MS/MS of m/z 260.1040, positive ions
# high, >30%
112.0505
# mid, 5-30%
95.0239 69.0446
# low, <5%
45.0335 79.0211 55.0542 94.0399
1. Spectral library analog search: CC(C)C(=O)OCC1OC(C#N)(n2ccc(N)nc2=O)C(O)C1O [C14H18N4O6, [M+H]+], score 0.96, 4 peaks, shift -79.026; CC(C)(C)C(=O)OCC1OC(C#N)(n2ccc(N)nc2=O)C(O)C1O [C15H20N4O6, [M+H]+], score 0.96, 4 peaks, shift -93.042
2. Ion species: [M+H]+
3. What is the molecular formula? C10H14FN3O4
4. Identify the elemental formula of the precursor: C10H15FN3O4+
5. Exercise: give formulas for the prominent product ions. 112.0505 C4H6N3O+; 95.0239 C4H3N2O+; 69.0446 C3H5N2+; 45.0335 C2H5O+
6. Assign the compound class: Pyrimidine nucleosides / Pyrimidine 2-deoxyribonucleosides
7. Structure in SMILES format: C1(O)C(CO)OC(n2ccc(N)nc2=O)C1(C)F
8. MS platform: Orbitrap ID-X
9. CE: NCE 60%
